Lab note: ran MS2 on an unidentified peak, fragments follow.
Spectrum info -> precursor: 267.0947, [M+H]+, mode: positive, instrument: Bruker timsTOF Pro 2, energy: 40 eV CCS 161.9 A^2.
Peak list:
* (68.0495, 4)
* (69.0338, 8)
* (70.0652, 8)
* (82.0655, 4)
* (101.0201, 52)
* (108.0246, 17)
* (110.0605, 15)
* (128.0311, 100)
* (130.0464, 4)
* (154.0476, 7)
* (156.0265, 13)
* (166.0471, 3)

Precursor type [M+H]+; M(neutral) = 267.0947 - 1.0073 = 266.0874 Da.
Mass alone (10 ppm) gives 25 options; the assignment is C13H12F2N2O2, error +2.8 ppm, RDBE 8.
Peak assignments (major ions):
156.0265 C7H4F2NO+, loss of C6H9NO
154.0476 C8H6F2N+, loss of C5H7NO2
130.0464 C6H6F2N+, loss of C7H7NO2
128.0311 C6H4F2N+, loss of C7H9NO2
110.0605 C6H8NO+, loss of C7H5F2NO
108.0246 C6H3FN+, loss of C7H10FNO2
82.0655 C5H8N+, loss of C8H5F2NO2
70.0652 C4H8N+, loss of C9H5F2NO2
68.0495 C4H6N+, loss of C9H7F2NO2
Formula C13H12F2N2O2 - structure Cc1noc(C)c1CC(=O)Nc1cc(F)ccc1F.
